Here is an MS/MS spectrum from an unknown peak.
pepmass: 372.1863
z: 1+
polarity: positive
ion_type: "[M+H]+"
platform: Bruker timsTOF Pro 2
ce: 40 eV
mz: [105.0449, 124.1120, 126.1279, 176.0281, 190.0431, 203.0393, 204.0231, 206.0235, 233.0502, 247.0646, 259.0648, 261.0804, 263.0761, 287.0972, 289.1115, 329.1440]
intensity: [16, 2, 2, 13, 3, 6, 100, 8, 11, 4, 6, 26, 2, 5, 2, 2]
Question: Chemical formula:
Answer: C19H25N5OS
Question: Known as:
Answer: N-{4-[4-(cyclobutylmethyl)-1,4-diazepane-1-carbonyl]-1,3-thiazol-2-yl}pyridin-2-amine
Question: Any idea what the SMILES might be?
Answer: O=C(c1csc(Nc2ccccn2)n1)N1CCCN(CC2CCC2)CC1
